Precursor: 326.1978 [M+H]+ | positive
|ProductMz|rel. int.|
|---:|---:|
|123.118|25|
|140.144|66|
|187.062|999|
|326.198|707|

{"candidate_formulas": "C18H23N5O (+0.8 ppm), C15H32FNOS2 (-1.3 ppm), C16H28N3O2P (-4.3 ppm), C18H28FNOS (+9.1 ppm), C10H24FN7O4 (+9.7 ppm); 22 CHNOPSFCl formulas within 10 ppm", "formula": "C18H23N5O", "fragments": "187.062 C9H7N4O+; 140.144 C9H18N+", "smiles": "CC(C)C1N(C(=O)Nc2ccc(-n3cccn3)nc2)CC12CCC2", "instrument": "Bruker timsTOF Pro 2", "collision_energy": "20 eV", "ccs": "185.4"}
